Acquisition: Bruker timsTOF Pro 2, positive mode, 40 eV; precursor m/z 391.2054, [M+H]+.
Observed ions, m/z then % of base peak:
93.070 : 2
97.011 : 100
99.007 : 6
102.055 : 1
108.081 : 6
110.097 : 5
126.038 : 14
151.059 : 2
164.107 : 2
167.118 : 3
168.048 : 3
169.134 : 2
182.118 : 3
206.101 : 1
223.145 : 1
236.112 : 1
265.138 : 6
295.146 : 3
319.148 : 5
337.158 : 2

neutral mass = 390.1977
precursor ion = C21H31N2O3S+
fragments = 319.148 C17H23N2O2S+; 295.146 C15H23N2O2S+; 265.138 C14H21N2OS+; 167.118 C9H15N2O+; 126.038 C6H8NS+; 110.097 C7H12N+; 108.081 C7H10N+; 97.011 C5H5S+
formula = C21H30N2O3S
rdbe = 8
groups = amide, piperidine, thiophene
smiles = CC(=O)N(Cc1ccsc1)C1CC12CCN(C(=O)CCOCC1CC1)CC2
name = N-{6-[3-(cyclopropylmethoxy)propanoyl]-6-azaspiro[2.5]octan-1-yl}-N-[(thiophen-3-yl)methyl]acetamide
